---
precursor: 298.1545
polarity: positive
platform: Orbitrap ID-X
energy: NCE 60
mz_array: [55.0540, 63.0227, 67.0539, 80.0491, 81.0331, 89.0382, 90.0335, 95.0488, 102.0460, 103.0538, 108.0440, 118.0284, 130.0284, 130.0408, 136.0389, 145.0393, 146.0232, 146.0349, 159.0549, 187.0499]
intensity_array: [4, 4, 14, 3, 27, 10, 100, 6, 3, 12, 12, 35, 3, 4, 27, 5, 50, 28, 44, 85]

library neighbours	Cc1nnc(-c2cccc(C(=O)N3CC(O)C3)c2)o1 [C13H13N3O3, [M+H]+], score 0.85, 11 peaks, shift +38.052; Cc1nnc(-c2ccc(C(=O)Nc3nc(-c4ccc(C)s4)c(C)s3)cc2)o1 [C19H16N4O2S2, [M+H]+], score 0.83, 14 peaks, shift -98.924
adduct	[M+H]+
formula	C17H19N3O2
fragments	187.0499 C10H7N2O2+; 159.0549 C9H7N2O+; 118.0284 C7H4NO+; 90.0335 C6H4N+; 81.0331 C5H5O+
groups	amide; benzene ring; pyrrolidine
smiles	Cc1nnc(-c2ccc(C(=O)N3CCC(C4CC4)C3)cc2)o1
